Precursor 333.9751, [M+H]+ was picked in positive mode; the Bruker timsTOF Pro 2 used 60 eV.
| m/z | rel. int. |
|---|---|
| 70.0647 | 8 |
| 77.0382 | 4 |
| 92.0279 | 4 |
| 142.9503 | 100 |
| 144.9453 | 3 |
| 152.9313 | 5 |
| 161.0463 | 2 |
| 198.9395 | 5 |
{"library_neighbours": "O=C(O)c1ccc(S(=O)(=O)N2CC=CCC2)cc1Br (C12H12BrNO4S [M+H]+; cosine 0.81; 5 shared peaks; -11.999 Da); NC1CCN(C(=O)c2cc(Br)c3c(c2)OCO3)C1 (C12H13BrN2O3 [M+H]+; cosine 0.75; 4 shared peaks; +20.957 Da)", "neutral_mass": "332.9670", "formula": "C11H12BrNO4S", "fragments": "198.9395 C7H4BrO2+, 77.0382 C6H5+, 70.0647 C4H8N+", "diagnostic_ions": "77.0382 = phenyl; 70.0647 = pyrrolinium (proline/pyrrolidine immonium)", "smiles": "O=C(O)c1ccc(S(=O)(=O)N2CCCC2)c(Br)c1"}
